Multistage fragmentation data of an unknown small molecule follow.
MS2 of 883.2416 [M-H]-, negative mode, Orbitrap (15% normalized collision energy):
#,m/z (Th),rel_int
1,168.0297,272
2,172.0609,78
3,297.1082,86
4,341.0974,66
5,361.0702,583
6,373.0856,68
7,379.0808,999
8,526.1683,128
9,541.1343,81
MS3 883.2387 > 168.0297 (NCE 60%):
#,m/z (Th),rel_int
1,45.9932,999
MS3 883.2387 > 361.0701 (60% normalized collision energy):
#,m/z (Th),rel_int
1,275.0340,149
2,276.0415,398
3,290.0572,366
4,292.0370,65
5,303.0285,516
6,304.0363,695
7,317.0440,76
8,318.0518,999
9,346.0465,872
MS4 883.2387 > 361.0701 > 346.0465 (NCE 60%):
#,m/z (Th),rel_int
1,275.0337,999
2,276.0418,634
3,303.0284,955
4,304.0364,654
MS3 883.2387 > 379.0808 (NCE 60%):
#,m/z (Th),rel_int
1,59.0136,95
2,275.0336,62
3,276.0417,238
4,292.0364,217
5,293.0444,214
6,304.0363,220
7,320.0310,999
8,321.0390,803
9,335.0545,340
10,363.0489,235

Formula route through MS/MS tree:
C41H43N2O20- -(C20H30N2O14)-> C21H13O6- -(CH3)-> C20H10O6-
C41H43N2O20- -(C20H28N2O13)-> C21H15O7-
- Determine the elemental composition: C41H44N2O20
- Putative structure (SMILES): C(C)(=O)C1(O)Cc2c(O)c3c(c(O)c2C(OC2CC(NC(=O)OCc4ccc(OC5OC(CO)C(O)C(O)C5O)c([N+](=O)[O-])c4)C(O)C(C)O2)C1)C(=O)c1c(OC)cccc1C3=O
- Name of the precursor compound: Daun02
